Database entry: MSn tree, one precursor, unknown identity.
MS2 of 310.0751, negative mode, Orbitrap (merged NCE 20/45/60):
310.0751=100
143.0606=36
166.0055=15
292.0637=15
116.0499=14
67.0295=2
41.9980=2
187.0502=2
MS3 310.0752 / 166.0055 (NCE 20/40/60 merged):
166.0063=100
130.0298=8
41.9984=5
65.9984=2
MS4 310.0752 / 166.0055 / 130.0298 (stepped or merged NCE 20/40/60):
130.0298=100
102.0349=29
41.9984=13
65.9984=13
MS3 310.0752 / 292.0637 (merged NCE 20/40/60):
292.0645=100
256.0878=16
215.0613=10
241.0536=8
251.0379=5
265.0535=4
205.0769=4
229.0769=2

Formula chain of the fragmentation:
C17H13ClN3O-, minus C9H8N2 gives C8H5ClNO-, minus ClH gives C8H4NO-
C17H13ClN3O-, minus H2O gives C17H11ClN3-
What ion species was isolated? [M-H]-
State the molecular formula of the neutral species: C17H14ClN3O
What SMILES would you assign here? Cc1c(Cl)cccc1NC(=O)c1ccc(-n2cccn2)cc1
